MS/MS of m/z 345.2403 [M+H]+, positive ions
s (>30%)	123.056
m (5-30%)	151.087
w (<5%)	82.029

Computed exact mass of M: 344.2325
What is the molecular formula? C18H28N6O
Which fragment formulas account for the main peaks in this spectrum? 151.087 C8H11N2O+; 123.056 C6H7N2O+
Inferred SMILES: CCn1nc(C)c(C(=O)N2CCC(c3nncn3C(C)C)CC2)c1C
Name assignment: 1-(1-ethyl-3,5-dimethyl-1H-pyrazole-4-carbonyl)-4-[4-(propan-2-yl)-4H-1,2,4-triazol-3-yl]piperidine
Instrument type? Bruker timsTOF Pro 2
Collision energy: 60 eV
CCS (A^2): 185.2
